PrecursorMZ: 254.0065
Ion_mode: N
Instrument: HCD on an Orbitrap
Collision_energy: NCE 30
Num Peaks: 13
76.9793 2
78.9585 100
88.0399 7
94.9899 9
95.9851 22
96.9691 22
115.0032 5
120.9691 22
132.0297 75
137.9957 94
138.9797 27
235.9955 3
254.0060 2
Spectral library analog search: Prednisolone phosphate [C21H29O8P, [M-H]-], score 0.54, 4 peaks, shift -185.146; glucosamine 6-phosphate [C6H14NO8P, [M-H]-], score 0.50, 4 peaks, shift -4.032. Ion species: [M-H]-. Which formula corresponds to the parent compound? C6H10NO8P. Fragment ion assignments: 137.9957 C2H5NO4P-, 132.0297 C4H6NO4-, 78.9585 O3P-. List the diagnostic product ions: 96.9691 = dihydrogen phosphate; 78.9585 = metaphosphate. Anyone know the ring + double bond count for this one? 3. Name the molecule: Sparfosic acid. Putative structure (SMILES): OP(=O)(O)CC(=O)NC(CC(=O)O)C(=O)O.
